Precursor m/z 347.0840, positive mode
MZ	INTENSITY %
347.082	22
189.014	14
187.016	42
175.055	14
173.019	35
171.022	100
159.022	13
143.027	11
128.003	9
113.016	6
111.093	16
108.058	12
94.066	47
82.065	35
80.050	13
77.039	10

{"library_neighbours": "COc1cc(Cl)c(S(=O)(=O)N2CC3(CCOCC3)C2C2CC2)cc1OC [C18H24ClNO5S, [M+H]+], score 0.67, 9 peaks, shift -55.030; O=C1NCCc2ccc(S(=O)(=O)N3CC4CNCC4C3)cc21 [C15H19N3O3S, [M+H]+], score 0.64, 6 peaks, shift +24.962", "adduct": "[M+H]+", "formula": "C14H19ClN2O4S", "fragments": "159.022 C5H7N2O2S+, 143.027 C5H7N2OS+, 113.016 C4H5N2S+, 111.093 C6H11N2+, 94.066 C6H8N+, 82.065 C5H8N+, 80.050 C5H6N+, 77.039 C6H5+", "smiles": "COc1cc(Cl)c(S(=O)(=O)N2CC3CNCC3C2)cc1OC", "instrument": "Bruker timsTOF Pro 2", "collision_energy": "40 eV", "ccs": "178.5"}
